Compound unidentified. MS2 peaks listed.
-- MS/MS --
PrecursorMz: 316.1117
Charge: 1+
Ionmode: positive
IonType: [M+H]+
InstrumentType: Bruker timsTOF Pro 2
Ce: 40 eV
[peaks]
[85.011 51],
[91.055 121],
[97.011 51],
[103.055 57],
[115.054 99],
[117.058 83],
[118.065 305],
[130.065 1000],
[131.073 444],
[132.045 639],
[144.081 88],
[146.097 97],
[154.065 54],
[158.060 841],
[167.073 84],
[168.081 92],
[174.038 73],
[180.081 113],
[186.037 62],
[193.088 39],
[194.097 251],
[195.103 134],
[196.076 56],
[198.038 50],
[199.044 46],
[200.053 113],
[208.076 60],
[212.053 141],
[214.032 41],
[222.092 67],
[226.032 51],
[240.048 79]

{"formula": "C16H17N3O2S", "name": "1-(4-cyclopropyl-1,2,3-thiadiazole-5-carbonyl)-3-methoxy-1,2,3,4-tetrahydroquinoline", "smiles": "COC1Cc2ccccc2N(C(=O)c2snnc2C2CC2)C1"}
